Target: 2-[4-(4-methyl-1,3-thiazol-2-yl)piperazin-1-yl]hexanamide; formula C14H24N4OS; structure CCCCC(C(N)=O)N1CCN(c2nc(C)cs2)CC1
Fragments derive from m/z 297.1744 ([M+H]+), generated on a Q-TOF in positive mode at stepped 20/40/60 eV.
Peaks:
73.011 [7]
100.022 [6]
112.113 [12]
114.038 [9]
115.034 [7]
125.018 [7]
127.035 [5]
138.128 [12]
139.034 [5]
141.049 [61]
167.064 [48]
169.065 [4]
209.111 [5]
252.153 [100]
254.151 [7]
297.175 [79]
